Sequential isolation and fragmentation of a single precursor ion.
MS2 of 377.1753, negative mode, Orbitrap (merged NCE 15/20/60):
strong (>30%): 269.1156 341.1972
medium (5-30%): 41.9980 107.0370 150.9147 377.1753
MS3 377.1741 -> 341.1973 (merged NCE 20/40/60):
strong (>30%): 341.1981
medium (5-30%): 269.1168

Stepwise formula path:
C19H26ClN4O2- -(ClH)-> C19H25N4O2-
{"adduct": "[M+Cl]-", "formula": "C19H26N4O2", "smiles": "CN(C)CCOc1ccc(NC(=O)c2n[nH]c3c2CCCCC3)cc1"}
